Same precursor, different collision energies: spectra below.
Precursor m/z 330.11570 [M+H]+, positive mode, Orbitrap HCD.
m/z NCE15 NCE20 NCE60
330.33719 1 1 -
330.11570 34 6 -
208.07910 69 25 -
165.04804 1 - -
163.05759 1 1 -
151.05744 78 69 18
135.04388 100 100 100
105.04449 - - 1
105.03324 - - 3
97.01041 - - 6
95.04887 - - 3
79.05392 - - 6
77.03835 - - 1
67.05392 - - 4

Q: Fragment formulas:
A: 208.07910 C11H14NOS+, 151.05744 C9H11S+, 135.04388 C8H7O2+
Q: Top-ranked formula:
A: C18H19NO3S
Q: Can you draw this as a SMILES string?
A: O=C(NCc1ccc2c(c1)OCO2)C1(c2cccs2)CCCC1
